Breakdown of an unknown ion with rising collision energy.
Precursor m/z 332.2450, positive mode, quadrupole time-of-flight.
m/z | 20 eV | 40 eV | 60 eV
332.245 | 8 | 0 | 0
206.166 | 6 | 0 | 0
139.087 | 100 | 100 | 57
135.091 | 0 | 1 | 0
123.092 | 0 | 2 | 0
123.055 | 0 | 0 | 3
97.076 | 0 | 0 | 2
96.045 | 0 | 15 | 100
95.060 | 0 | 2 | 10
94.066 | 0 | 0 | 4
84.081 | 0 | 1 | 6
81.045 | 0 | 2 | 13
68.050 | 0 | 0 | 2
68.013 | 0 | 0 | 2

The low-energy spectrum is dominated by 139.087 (C7H11N2O+), the high-energy spectrum by 96.045 (C5H6NO+).
1. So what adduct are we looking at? [M+H]+
2. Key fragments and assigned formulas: 139.087 C7H11N2O+; 96.045 C5H6NO+; 95.060 C5H7N2+; 81.045 C4H5N2+
3. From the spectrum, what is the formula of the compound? C18H29N5O
4. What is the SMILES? CCN1CCCC(CN(C)Cc2cc(C)on2)C1c1cnn(C)c1
